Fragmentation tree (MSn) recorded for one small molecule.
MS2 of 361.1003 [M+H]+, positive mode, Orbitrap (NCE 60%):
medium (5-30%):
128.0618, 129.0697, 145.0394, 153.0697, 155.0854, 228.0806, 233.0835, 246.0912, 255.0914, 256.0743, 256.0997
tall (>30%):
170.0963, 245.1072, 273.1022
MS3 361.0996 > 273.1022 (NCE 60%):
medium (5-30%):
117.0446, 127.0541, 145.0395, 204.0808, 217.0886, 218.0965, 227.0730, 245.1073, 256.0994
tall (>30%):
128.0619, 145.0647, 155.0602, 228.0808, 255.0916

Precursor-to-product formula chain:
C21H17N2O2S+ -(C3H4OS)-> C18H13N2O+
What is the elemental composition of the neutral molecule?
C21H16N2O2S
Name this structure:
5'-methyl-3'-(2-naphthyl)-1,3-dihydrospiro(2H-indole-3,2'-[1,3]-thiazolidine)-2,4'-dione
Resolved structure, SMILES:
c1cc(N2C(=O)C(C)SC23C(=O)Nc2ccccc23)cc2ccccc12
